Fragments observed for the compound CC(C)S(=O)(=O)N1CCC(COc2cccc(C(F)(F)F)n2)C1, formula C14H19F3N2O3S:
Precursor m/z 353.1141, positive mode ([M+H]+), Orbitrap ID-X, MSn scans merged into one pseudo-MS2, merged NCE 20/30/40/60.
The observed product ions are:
>30%: [190.0896 [C8H16NO2S+] / 148.0426 [C5H10NO2S+] / 84.0807 [C5H10N+] / 56.0495 [C3H6N+]]
5-30%: [353.1140 [C14H20F3N2O3S+] / 247.1053 [C11H14F3N2O+] / 67.0542 [C5H7+] / 55.0542 [C4H7+]]
